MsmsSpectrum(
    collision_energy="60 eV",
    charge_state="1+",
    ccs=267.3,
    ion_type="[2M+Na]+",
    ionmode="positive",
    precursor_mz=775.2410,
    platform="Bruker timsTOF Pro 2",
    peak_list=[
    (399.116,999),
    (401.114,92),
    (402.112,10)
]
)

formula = C19H21FN2O3S
